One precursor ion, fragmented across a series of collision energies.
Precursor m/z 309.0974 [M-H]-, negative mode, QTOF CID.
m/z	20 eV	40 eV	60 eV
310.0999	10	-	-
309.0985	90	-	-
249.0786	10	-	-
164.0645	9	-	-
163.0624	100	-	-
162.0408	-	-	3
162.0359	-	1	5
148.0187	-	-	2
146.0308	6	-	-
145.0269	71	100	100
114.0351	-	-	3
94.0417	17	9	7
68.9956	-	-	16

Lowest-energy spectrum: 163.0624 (C7H7N4O-) on top. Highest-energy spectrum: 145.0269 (C7H4F3-) on top.
{"fragments": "163.0624 C7H7N4O-; 145.0269 C7H4F3-; 68.9956 CF3-", "formula": "C14H13F3N4O", "smiles": "O=C(NCCNc1cnccn1)c1ccccc1C(F)(F)F"}
